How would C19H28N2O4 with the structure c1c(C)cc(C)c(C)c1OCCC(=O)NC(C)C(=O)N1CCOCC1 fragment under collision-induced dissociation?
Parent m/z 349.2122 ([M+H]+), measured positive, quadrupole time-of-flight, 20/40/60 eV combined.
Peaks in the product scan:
BEGIN PEAKS
    88.076 (int. 100) C4H10NO+
    91.054 (int. 7) C7H7+
    119.086 (int. 41) C9H11+
    137.096 (int. 10) C9H13O+
    149.097 (int. 46) C10H13O+
    191.107 (int. 66) C12H15O2+
    234.149 (int. 32) C14H20NO2+
    262.144 (int. 22) C15H20NO3+
END PEAKS
Collision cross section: 189.8
